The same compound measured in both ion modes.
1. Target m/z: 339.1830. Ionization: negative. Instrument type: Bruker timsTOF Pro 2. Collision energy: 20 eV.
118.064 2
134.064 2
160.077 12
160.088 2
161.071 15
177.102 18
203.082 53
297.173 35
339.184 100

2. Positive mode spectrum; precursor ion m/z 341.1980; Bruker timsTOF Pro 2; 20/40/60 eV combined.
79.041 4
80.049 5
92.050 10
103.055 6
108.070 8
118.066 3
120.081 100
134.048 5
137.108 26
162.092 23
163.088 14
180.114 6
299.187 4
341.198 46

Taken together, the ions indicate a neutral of 340.1903 from 339.1830 as [M-H]-; 340.1907 from 341.1980 as [M+H]+.
{"formula": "C19H24N4O2", "fragments": "from the [M+H]+ precursor, 163.088 C9H11N2O+; 162.092 C10H12NO+; 137.108 C8H13N2+; 120.081 C8H10N+; 92.050 C6H6N+", "smiles": "CCC(NC(=O)NC(C)c1cccc(NC(C)=O)c1)c1ccncc1"}
